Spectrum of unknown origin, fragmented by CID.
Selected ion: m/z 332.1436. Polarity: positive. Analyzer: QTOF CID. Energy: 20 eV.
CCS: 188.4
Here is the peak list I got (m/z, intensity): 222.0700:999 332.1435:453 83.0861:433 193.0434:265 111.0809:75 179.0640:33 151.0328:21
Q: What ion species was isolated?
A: [M+H]+
Q: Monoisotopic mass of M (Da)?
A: 331.1354
Q: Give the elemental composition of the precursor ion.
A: C17H22N3O2S+
Q: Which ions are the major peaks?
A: 222.0700 C10H12N3OS+, 193.0434 C9H9N2OS+, 179.0640 C9H11N2S+, 111.0809 C7H11O+, 83.0861 C6H11+
Q: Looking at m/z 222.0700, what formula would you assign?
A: C10H12N3OS+
Q: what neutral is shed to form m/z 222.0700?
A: C7H10O
Q: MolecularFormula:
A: C17H21N3O2S
Q: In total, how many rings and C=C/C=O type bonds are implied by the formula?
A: 9
Q: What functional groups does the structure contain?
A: amide; thiophene
Q: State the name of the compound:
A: 5-(1-cyclohexanecarbonylazetidin-3-yl)-3-(4-methylthiophen-3-yl)-1,2,4-oxadiazole
Q: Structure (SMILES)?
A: Cc1cscc1-c1noc(C2CN(C(=O)C3CCCCC3)C2)n1
